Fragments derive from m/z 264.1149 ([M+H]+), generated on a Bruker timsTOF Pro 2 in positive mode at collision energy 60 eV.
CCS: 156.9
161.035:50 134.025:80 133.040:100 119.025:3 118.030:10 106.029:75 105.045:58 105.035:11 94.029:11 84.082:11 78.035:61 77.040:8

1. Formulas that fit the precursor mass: C5H16ClF2N7O (+1.3 ppm), C13H14FN3O2 (+2.4 ppm), C8H15ClFN7 (+5.6 ppm), C16H13N3O (+6.7 ppm); 15 CHNOPSFCl formulas within 10 ppm
2. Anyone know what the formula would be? C13H14FN3O2
3. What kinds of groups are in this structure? amide, pyrrolidine, furan, pyrazole
4. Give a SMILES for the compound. CC1(F)CCN(C(=O)c2cc(-c3ccoc3)n[nH]2)C1
